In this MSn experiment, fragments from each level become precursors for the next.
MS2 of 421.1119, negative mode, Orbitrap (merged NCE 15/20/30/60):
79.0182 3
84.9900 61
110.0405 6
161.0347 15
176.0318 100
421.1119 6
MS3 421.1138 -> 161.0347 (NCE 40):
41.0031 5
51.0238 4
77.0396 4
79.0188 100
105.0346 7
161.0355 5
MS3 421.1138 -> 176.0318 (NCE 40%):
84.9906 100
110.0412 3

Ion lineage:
C19H16F3N4O4- -(C11H11F3N2O2)-> C8H5N2O2-
1. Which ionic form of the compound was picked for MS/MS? [M-H]-
2. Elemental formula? C19H17F3N4O4
3. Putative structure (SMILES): O=C(NCCCn1nc(-c2ccco2)ccc1=O)Nc1ccc(OC(F)(F)F)cc1
